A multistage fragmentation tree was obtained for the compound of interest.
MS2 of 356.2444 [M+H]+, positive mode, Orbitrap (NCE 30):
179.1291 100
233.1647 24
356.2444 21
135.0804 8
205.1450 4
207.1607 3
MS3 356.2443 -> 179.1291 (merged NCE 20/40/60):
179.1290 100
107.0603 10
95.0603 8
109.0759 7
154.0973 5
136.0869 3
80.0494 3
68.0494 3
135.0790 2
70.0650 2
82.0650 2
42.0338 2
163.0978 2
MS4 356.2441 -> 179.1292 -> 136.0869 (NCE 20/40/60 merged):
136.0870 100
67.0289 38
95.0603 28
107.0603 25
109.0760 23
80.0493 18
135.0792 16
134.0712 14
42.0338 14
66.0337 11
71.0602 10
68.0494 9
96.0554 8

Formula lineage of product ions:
C20H30N5O+ -(C11H15NO)-> C9H15N4+ -(C2H5N)-> C7H10N3+
{"formula": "C20H29N5O", "name": "2-{4-[2-(4-methoxyphenyl)ethyl]piperazin-1-yl}-N,N,6-trimethylpyrimidin-4-amine", "smiles": "COc1ccc(CCN2CCN(c3nc(C)cc(N(C)C)n3)CC2)cc1"}
